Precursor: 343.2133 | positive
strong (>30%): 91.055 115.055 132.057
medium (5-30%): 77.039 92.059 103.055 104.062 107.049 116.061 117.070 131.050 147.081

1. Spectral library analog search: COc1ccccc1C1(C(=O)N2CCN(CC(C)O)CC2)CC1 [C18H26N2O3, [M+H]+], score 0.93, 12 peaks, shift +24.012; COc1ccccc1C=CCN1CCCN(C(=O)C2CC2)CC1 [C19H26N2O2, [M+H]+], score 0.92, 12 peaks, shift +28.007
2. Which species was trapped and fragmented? [M+H]+
3. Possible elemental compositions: C19H26N4O2 (+1.3 ppm), C17H31N2O3P (-3.5 ppm), C15H22N10 (+9.2 ppm); 34 CHNOPSFCl formulas within 10 ppm
4. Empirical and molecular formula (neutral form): C19H26N4O2
5. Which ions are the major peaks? 147.081 C10H11O+, 132.057 C7H6N3+, 131.050 C9H7O+, 117.070 C9H9+, 115.055 C9H7+, 107.049 C7H7O+, 104.062 C8H8+, 91.055 C7H7+
6. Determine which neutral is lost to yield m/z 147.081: C9H16N4O
7. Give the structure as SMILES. COc1ccccc1C=CCN1CCCC(O)(Cc2nncn2C)C1
8. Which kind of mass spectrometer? Bruker timsTOF Pro 2
9. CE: 60 eV
10. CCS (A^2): 187.0
